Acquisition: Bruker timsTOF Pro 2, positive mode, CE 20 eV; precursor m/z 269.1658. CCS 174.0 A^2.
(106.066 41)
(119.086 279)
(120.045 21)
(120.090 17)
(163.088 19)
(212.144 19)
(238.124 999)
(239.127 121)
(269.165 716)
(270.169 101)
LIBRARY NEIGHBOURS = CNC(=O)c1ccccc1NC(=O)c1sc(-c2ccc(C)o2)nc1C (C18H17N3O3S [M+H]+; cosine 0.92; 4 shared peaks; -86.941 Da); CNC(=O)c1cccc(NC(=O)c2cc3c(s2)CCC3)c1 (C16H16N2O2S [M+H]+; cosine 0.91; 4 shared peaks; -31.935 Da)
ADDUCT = [M+H]+
FORMULA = C17H20N2O
PRECURSOR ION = C17H21N2O+
FRAGMENTS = 238.124 C16H16NO+, 119.086 C9H11+, 106.066 C7H8N+
NEUTRAL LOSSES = CH5N (methylamine) to 238.124
SMILES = CNC(=O)c1ccc(NCc2ccc(C)c(C)c2)cc1
NAME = 4-{[(3,4-dimethylphenyl)methyl]amino}-N-methylbenzamide
